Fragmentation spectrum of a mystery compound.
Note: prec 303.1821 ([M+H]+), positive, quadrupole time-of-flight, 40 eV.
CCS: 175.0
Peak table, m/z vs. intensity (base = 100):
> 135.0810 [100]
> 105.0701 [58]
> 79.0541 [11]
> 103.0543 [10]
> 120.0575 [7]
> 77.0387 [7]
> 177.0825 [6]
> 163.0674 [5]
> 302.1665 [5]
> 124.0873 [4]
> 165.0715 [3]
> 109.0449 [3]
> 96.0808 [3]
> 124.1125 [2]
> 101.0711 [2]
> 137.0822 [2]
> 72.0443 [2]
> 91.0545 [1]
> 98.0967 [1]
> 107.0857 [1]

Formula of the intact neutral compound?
C16H22N4O2
Report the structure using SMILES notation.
COc1ccccc1C(C)NC(=O)CNCCn1cccn1
